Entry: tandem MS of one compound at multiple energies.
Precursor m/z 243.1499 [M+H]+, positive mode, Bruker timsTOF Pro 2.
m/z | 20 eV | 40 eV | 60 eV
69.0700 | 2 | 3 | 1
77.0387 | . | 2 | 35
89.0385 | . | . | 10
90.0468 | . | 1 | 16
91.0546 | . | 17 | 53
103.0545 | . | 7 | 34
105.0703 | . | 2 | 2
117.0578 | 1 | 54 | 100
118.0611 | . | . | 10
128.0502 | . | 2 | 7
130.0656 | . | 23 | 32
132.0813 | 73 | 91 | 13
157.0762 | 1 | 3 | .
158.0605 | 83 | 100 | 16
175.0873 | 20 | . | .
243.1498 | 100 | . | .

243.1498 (C15H19N2O+) rules the low-energy spectrum, and 117.0578 (C8H7N+) rules the high-energy one.
- Fragmentation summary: 175.0873 C10H11N2O+, 158.0605 C10H8NO+, 132.0813 C9H10N+, 130.0656 C9H8N+, 117.0578 C8H7N+, 77.0387 C6H5+
- Suggest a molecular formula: C15H18N2O
- Can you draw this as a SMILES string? Cn1cc(C(=O)NC2CCCC2)c2ccccc21
